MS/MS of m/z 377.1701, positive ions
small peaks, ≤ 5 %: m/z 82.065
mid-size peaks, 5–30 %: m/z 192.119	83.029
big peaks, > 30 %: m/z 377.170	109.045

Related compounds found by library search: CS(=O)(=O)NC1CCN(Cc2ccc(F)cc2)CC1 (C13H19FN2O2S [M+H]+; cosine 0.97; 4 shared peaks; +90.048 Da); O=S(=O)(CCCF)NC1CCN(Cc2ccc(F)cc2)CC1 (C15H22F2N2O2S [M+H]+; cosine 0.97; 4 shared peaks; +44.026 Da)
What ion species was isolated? [M+H]+
Proposed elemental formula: C20H25FN2O2S
What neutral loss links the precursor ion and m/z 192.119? C8H11NO2S
Connectivity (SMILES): CCc1ccc(S(=O)(=O)NC2CCN(Cc3ccccc3F)CC2)cc1
Which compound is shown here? 4-ethyl-N-{1-[(2-fluorophenyl)methyl]piperidin-4-yl}benzene-1-sulfonamide
Instrument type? Bruker timsTOF Pro 2
Which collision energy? 20/40/60 eV combined
Collision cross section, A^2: 189.0
